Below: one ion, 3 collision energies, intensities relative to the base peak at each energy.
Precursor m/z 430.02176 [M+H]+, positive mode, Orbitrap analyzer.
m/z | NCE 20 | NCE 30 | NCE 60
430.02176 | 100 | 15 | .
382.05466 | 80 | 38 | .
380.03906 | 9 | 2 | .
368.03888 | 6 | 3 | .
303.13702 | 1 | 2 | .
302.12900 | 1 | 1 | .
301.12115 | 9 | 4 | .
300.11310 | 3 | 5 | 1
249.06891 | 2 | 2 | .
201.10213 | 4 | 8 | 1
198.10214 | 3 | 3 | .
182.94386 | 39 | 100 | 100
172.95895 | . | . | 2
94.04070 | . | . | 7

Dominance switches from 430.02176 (C19H17BrN3O2S+) to 182.94386 (C7H4BrO+) across the collision energy range.
Major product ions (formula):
382.05466 C19H17BrN3O+; 182.94386 C7H4BrO+
Molecular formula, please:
C19H16BrN3O2S
Assigned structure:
c1cc(-n2nc3c(c2NC(=O)c2ccccc2Br)C[S+]([O-])C3)ccc1C
